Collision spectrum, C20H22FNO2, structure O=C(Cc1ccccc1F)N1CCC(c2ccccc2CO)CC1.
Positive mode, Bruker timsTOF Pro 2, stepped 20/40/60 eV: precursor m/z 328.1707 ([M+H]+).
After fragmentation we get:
**+++ [30-100%]** 174.1283 109.0453 [C7H6F+]
**++ [5-30%]** 328.1718 [C20H23FNO2+] 310.1608 [C20H21FNO+]
**+ [0-5%]** 83.0300
